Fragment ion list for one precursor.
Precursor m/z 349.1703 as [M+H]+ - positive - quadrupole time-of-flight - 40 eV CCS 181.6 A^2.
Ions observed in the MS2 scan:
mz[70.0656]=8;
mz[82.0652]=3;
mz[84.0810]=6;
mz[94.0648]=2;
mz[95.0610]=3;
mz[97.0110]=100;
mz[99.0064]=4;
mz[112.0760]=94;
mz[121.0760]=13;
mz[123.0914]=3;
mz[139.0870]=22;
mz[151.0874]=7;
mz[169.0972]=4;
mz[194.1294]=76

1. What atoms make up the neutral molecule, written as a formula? C17H24N4O2S
2. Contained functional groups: amide, tertiary amine, morpholine, thiophene, pyrazole
3. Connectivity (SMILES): Cc1cnn(CC2CN(CC(=O)N(C)Cc3cccs3)CCO2)c1
